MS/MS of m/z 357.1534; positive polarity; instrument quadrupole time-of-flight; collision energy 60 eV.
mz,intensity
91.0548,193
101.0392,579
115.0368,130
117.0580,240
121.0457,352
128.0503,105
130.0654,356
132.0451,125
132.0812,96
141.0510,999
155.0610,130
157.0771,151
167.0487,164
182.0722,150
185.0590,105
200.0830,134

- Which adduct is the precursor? [M+H]+
- Formula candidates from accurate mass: C16H27F3OS2 (+1.6 ppm), C11H20ClF3N8 (+2.7 ppm), C19H18F2N4O (+3.5 ppm); 72 CHNOPSFCl formulas within 10 ppm
- Provide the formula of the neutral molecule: C19H18F2N4O
- Assign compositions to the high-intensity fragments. 200.0830 C11H10N3O+, 185.0590 C10H7N3O+, 141.0510 C8H7F2+, 115.0368 C6H5F2+
- Library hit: 1-[2-(3,4-difluorophenyl)ethyl]-3-(1-methyl-4-phenyl-1H-pyrazol-3-yl)urea
- Proposed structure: Cn1cc(-c2ccccc2)c(NC(=O)NCCc2ccc(F)c(F)c2)n1
